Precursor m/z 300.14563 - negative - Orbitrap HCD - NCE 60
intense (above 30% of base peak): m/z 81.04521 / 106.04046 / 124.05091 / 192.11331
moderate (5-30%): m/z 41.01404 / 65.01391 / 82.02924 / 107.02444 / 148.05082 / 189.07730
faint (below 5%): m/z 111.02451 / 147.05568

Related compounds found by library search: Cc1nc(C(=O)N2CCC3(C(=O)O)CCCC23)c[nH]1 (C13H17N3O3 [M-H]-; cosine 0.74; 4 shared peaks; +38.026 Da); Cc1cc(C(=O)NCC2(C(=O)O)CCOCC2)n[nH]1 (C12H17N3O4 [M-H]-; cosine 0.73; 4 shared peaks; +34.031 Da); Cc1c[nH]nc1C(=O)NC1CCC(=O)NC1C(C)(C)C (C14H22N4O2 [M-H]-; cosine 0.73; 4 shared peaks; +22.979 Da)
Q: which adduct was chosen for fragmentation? [M-H]-
Anyone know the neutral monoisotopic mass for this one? 301.1539
Candidate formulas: C12H23ClF3N3 (-1.2 ppm), C14H23NO6 (+1.2 ppm), C12H25F2NO3S (+1.9 ppm), C15H19N5O2 (-3.2 ppm), C7H21ClFN9O (-4.2 ppm); 13 CHNOPSFCl formulas within 5 ppm
Give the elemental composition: C15H19N5O2
Q: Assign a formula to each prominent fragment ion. 192.11331 C10H14N3O-, 189.07730 C9H9N4O-, 124.05091 C5H6N3O-, 106.04046 C5H4N3-, 81.04521 C4H5N2-
Assigned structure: n1(-c2nc(=O)cc(C)[nH]2)ncc(C(=O)NC2CCCC2)c1C
